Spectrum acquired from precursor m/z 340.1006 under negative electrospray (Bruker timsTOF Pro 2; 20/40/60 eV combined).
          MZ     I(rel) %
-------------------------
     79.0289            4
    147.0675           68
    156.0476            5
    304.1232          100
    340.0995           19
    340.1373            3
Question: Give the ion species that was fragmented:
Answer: [M+Cl]-
Question: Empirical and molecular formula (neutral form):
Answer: C14H19N5OS
Question: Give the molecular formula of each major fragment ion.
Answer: 304.1232 C14H18N5OS-; 156.0476 C7H10NOS-; 147.0675 C7H7N4-; 79.0289 C4H3N2-
Question: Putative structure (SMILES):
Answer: Cc1nc2ccc(NC(=O)NCC3(C)CCCS3)cn2n1
